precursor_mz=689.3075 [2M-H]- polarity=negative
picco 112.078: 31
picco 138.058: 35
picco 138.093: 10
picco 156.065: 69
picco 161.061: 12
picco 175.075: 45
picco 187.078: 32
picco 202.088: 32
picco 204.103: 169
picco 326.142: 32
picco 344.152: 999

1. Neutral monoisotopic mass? 345.1576
2. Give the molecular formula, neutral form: C19H23NO5
3. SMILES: c12cccc(C3CCCN3C(=O)C3CCC(C(=O)O)C3)c1OCCO2
4. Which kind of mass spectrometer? Bruker timsTOF Pro 2
5. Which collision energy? 60 eV
6. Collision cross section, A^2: 254.2
